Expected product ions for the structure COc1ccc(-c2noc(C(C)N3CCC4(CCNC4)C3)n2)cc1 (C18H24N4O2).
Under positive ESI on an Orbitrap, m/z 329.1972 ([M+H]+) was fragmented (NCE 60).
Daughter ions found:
	56.0494 = 6 (C3H6N+)
	58.0650 = 4 (C3H8N+)
	72.0806 = 11 (C4H10N+)
	82.0650 = 3 (C5H8N+)
	94.0650 = 5 (C6H8N+)
	96.0806 = 100 (C6H10N+)
	108.0807 = 17 (C7H10N+)
	110.0963 = 80 (C7H12N+)
	122.0964 = 12 (C8H12N+)
	124.1120 = 18 (C8H14N+)
	153.1386 = 18 (C9H17N2+)
